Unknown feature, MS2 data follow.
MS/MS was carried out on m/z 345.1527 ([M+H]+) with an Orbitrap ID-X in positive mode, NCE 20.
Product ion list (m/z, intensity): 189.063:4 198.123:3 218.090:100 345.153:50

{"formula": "C15H19F3N4O2", "smiles": "CC(C)CNC(=O)N1CCN(c2ccnc(C(F)(F)F)c2)C(=O)C1"}
